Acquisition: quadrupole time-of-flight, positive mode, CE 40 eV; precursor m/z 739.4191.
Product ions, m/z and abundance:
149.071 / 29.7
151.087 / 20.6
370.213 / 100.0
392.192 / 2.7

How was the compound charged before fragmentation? [2M+H]+. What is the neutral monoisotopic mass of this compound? 369.2052. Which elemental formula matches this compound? C21H27N3O3. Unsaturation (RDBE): 10. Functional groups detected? amide; benzene ring; pyrazole. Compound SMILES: CCOc1cc2c(cc1OCC)CN(C(=O)c1cn(C)nc1C1CC1)CC2.
